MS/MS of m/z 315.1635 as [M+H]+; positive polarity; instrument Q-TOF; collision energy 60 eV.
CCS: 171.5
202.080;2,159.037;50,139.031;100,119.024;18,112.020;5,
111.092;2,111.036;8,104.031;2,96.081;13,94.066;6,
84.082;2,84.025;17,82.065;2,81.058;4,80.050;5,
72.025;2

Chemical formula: C14H20F2N4O2
Assign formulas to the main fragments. 159.037 C6H5F2N2O+, 139.031 C6H4FN2O+, 119.024 C6H3N2O+, 111.036 C5H4FN2+, 96.081 C6H10N+
Do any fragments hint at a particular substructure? 84.082 = tetrahydropyridinium (piperidine type)
Please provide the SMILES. CN1CCC2OCCN(C(=O)c3ccnn3CC(F)F)C2C1
